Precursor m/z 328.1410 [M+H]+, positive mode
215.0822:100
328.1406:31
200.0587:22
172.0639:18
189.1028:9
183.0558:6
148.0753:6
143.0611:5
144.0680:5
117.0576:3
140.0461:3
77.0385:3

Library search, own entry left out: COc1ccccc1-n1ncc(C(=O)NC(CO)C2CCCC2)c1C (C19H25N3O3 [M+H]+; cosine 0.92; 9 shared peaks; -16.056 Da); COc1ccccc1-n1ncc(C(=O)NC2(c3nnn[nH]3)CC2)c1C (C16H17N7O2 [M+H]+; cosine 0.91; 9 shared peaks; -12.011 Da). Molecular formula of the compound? C16H17N5O3. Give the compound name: 1-(2-methoxyphenyl)-N,5-dimethyl-N-[(1,2,4-oxadiazol-3-yl)methyl]-1H-pyrazole-4-carboxamide. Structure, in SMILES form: COc1ccccc1-n1ncc(C(=O)N(C)Cc2ncon2)c1C. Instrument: Bruker timsTOF Pro 2. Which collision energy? 20/40/60 eV combined. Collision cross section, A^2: 176.0.
